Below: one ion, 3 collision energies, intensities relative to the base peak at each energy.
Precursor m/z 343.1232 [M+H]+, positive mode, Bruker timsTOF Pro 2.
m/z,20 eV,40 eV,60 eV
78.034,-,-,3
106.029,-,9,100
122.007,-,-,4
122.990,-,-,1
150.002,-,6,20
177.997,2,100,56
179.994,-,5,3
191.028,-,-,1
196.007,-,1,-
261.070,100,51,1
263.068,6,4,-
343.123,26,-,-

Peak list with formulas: 261.070 C13H13N2O2S+, 177.997 C8H4NO2S+, 150.002 C7H4NOS+. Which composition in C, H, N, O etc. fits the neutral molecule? C17H18N4O2S. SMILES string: Cc1cnn(CC2CCCN2C(=O)c2csc(-c3ccco3)n2)c1. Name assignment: 2-(furan-2-yl)-4-{2-[(4-methyl-1H-pyrazol-1-yl)methyl]pyrrolidine-1-carbonyl}-1,3-thiazole.
